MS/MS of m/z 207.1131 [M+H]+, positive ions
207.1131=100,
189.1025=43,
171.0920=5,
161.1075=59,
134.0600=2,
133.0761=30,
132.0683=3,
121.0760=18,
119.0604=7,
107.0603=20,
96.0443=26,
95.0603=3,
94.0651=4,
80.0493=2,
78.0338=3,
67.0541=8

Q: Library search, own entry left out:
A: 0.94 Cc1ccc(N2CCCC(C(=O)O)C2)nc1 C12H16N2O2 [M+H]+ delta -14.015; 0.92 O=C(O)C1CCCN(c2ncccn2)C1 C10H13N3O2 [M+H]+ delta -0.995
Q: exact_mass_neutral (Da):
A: 206.1055
Q: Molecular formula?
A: C11H14N2O2
Q: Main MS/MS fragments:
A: 189.1025 C11H13N2O+; 161.1075 C10H13N2+; 133.0761 C8H9N2+; 107.0603 C6H7N2+; 96.0443 C5H6NO+
Q: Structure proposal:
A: c1ccc(N2CCCC(C(=O)O)C2)nc1
Q: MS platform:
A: Orbitrap ID-X
Q: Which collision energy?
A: stepped or merged NCE 20/30/45/60
